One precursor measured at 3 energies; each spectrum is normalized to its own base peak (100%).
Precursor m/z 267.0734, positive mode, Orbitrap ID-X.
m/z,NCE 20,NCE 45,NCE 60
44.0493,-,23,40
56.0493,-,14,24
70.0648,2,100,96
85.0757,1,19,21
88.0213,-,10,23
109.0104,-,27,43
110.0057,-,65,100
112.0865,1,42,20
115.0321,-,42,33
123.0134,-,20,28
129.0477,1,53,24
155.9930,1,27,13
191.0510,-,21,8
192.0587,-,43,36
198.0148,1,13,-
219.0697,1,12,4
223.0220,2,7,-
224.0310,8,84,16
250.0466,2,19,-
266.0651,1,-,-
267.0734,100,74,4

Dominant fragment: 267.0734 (C11H15N4S2+) at low energy, 110.0057 (C5H4NS+) at high energy.
{"adduct": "[M+H]+", "fragments": "250.0466 C11H12N3S2+; 224.0310 C9H10N3S2+; 219.0697 C10H11N4S+; 198.0148 C7H8N3S2+; 192.0587 C9H10N3S+; 191.0510 C9H9N3S+; 155.9930 C6H6NS2+; 129.0477 C5H9N2S+", "formula": "C11H14N4S2", "smiles": "c1csc(C2=NN=C(N3CCNCC3)SC2)c1", "name": "ZERENEX ZXG007313"}
